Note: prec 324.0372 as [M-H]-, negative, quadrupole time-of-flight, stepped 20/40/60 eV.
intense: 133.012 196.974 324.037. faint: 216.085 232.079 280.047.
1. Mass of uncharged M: 325.0442
2. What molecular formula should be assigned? C14H15NO4S2
3. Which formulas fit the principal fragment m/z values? 196.974 C8H5O2S2-; 133.012 C8H5S-
4. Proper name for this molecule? 1-(1-benzothiophene-3-sulfonyl)piperidine-2-carboxylic acid
5. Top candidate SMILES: O=C(O)C1CCCCN1S(=O)(=O)c1csc2ccccc12
